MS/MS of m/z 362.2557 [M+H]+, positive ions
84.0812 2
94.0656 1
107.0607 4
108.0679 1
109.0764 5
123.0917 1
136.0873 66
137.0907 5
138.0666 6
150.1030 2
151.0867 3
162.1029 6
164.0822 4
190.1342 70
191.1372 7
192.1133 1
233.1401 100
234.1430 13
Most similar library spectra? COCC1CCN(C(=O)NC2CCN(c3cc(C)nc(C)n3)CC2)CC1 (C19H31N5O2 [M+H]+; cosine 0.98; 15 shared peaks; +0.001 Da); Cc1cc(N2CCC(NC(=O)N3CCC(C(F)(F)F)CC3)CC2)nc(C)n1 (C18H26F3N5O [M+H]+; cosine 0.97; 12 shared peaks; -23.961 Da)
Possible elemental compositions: C16H32FN5O3 (-1.4 ppm), C19H31N5O2 (+1.8 ppm), C14H32ClN9 (+4.2 ppm), C16H35N5O2S (-7.5 ppm), C16H32F5N3 (-8.9 ppm); 14 CHNOPSFCl formulas within 10 ppm
Give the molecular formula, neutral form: C19H31N5O2
Key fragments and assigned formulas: 233.1401 C12H17N4O+; 190.1342 C11H16N3+; 162.1029 C9H12N3+; 138.0666 C6H8N3O+; 136.0873 C7H10N3+; 109.0764 C6H9N2+; 107.0607 C6H7N2+
Inferred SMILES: CCOCC1CCN(C(=O)NC2CCN(c3cc(C)nc(C)n3)CC2)C1
Instrument: Bruker timsTOF Pro 2
Which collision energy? 60 eV
Collision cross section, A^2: 201.3
